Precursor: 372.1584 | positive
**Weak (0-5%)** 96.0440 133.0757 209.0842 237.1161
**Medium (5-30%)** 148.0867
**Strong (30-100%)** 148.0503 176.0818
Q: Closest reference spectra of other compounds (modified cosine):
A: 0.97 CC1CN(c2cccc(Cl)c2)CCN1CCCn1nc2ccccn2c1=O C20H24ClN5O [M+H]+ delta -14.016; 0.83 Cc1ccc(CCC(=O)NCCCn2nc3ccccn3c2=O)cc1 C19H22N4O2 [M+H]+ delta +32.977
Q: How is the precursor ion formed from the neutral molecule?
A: [M+H]+
Q: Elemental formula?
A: C19H22ClN5O
Q: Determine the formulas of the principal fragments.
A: 176.0818 C9H10N3O+; 148.0867 C8H10N3+; 148.0503 C7H6N3O+; 133.0757 C8H9N2+
Q: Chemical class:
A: Piperazines
Q: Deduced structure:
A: O=c1n(CCCN2CCN(c3cccc(Cl)c3)CC2)nc2ccccn12
Q: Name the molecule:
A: trazodone
Q: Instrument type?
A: Orbitrap ID-X
Q: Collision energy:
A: 45% (normalized)
